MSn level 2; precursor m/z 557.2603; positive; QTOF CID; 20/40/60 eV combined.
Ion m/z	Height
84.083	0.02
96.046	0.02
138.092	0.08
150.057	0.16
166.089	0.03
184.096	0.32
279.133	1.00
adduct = [2M+H]+
formula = C14H18N2O4
fragments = 279.133 C14H19N2O4+; 184.096 C9H14NO3+; 150.057 C8H8NO2+
name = 3-methyl-1-[3-(2-oxo-1,2-dihydropyridin-1-yl)propanoyl]pyrrolidine-3-carboxylic acid
smiles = CC1(C(=O)O)CCN(C(=O)CCn2ccccc2=O)C1
